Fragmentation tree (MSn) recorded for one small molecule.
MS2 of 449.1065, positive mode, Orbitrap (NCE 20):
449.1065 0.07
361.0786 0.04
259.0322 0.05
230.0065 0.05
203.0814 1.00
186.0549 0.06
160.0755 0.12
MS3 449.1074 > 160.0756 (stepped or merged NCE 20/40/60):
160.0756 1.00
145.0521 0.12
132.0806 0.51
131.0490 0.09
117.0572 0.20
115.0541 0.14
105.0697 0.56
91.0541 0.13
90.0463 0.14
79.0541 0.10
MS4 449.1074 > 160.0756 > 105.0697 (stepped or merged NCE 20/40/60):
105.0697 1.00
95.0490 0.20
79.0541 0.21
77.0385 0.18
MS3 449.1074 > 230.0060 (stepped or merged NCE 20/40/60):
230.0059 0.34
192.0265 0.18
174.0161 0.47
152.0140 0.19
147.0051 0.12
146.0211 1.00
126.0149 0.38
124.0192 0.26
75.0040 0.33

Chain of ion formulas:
C20H16F3N4O5+ -(C10H6F3N3O4)-> C10H10NO+ -(C2HNO)-> C8H9+
C20H16F3N4O5+ -(C11H13N3O2)-> C9H3F3NO3+
ADDUCT: [M+H]+
FORMULA: C20H15F3N4O5
SMILES: CC1(c2ccc(CNC(=O)c3cc4c(C(F)(F)F)cc(=O)[nH]c4o3)cc2)NC(=O)NC1=O
